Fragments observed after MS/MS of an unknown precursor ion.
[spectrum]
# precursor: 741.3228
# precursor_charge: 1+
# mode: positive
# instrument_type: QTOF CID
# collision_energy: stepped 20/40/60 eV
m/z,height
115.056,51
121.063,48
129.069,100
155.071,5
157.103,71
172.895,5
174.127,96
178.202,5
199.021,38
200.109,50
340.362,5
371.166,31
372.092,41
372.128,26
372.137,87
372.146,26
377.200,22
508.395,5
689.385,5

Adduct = [2M+H]+
Precursor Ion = C34H53N4O10S2+
Formula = C17H26N2O5S
Groups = carboxylic acid; sulfonamide; benzene ring; piperidine
Smiles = CC(C)Oc1ccc(CCNS(=O)(=O)N2CCC(C(=O)O)CC2)cc1
Name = 1-({2-[4-(propan-2-yloxy)phenyl]ethyl}sulfamoyl)piperidine-4-carboxylic acid
